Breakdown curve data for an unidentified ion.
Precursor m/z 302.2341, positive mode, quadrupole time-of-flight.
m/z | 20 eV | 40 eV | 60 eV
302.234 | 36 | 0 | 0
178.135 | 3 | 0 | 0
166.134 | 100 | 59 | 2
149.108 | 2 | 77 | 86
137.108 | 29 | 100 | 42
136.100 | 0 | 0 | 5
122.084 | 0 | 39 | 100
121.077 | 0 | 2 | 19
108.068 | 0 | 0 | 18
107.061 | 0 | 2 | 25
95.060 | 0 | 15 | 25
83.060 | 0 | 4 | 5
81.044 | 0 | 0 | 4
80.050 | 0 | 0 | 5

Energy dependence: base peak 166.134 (C9H16N3+) at low CE -> 122.084 (C7H10N2+) at high CE.
{"adduct": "[M+H]+", "formula": "C17H27N5", "smiles": "n12cc(CCNCc3c[nH]nc3C(C)(C)C)nc1CCCC2"}
